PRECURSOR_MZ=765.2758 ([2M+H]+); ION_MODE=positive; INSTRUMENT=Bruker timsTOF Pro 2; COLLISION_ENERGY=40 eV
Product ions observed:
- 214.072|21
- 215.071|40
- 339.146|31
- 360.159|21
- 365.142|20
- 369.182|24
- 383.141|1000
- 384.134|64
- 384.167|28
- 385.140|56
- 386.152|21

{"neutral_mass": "382.1340", "precursor_ion": "C36H41F4N4O10+", "formula": "C18H20F2N2O5", "rdbe": "9", "groups": "carboxylic acid, urea, benzene ring, pyrrolidine, aryl fluoride", "smiles": "O=C(O)C1CCC(NC(=O)N2CC3Oc4c(F)ccc(F)c4OC3C2)CC1"}
